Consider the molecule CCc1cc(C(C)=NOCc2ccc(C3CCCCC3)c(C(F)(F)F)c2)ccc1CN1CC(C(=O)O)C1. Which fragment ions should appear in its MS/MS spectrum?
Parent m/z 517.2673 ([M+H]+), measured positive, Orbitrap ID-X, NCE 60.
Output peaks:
- high, >30%: 159.041 [C8H6F3+]
- mid, 5-30%: 81.070 [C6H9+]; 146.060; 160.112 [C11H14N+]; 173.057 [C9H8F3+]
- low, <5%: 69.070 [C5H9+]; 91.054 [C7H7+]; 117.070 [C9H9+]; 119.086 [C9H11+]; 160.075 [C10H10NO+]; 178.123 [C11H16NO+]
